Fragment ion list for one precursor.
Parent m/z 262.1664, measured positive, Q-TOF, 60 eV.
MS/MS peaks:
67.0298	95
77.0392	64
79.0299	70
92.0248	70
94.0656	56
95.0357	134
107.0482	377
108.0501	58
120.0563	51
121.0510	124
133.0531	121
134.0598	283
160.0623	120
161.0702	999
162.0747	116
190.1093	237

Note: [M+H]+ assumed; M = 262.1664 - 1.0073 = 261.1591 Da.
10 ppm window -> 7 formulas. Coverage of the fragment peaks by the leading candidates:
C13H19N5O +0.6 ppm, 94%
C8H19F4N5 +5.6 ppm, 36%
C12H23NO5 +5.7 ppm, 54%
Best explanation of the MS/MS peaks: C13H19N5O (+0.6 ppm, RDBE 7).
Key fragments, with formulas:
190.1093 C9H12N5+, loss of C4H8O
160.0623 C7H6N5+, loss of C6H14O
133.0531 C6H5N4+, loss of C7H15NO
121.0510 C5H5N4+, loss of C8H15NO
Explained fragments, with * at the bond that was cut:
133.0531 *Cc1cc(*)n2ncnc2n1
121.0510 *c1cc(*)n2ncnc2n1
We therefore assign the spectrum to c1c(CCC)nc2ncnn2c1N1CC(O)(CC)C1, a compound of formula C13H19N5O.
